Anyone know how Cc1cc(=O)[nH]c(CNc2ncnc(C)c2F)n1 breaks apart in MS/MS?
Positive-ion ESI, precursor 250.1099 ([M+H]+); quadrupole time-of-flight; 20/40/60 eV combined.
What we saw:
ABUNDANT (above 30% of base peak)	140.0629 / 250.1103
LESS ABUNDANT (5-30%)	113.0518 / 230.1049 / 233.0842
LOW ABUNDANCE (below 5%)	84.0457 / 111.0363 / 111.0564 / 128.0641 / 138.0673 / 167.0737
Ion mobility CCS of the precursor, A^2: 155.0
